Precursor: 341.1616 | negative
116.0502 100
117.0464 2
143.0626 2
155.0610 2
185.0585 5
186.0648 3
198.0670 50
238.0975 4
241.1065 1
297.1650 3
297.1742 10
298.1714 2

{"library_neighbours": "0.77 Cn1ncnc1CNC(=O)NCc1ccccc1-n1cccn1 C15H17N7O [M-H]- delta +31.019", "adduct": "[M-H]-", "formula": "C18H22N4O3", "fragments": "297.1742 C17H21N4O-, 198.0670 C11H8N3O-", "groups": "carboxylic acid; amide; tertiary amine; benzene ring; pyrazole", "smiles": "CN(C)C(CNC(=O)c1cc(C(=O)O)n(-c2ccccc2)n1)C1CC1", "name": "3-{[2-cyclopropyl-2-(dimethylamino)ethyl]carbamoyl}-1-phenyl-1H-pyrazole-5-carboxylic acid", "instrument": "Bruker timsTOF Pro 2", "collision_energy": "40 eV", "ccs": "258.1"}
